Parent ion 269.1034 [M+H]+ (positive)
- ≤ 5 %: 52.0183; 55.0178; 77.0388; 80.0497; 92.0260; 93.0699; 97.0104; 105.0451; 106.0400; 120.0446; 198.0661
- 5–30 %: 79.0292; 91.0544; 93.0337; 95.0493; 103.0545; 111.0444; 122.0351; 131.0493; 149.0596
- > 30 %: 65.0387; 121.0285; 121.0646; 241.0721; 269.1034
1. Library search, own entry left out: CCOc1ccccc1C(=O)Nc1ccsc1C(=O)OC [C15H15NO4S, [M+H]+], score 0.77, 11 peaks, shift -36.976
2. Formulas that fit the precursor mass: C14H12N4O2 (+0.4 ppm), C11H16ClF3N2 (+2.7 ppm), C9H15F3N4S (-3.1 ppm), C8H18Cl2N6 (-3.3 ppm), C11H13FN4O3 (-3.9 ppm); 10 CHNOPSFCl formulas within 5 ppm
3. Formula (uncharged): C14H12N4O2
4. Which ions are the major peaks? 241.0721 C12H9N4O2+; 121.0646 C8H9O+; 65.0387 C5H5+
5. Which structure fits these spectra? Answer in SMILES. C(C)Oc1ccccc1-c1nc(-c2ccncn2)no1
6. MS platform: Orbitrap ID-X
7. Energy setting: NCE 20/30/60 merged
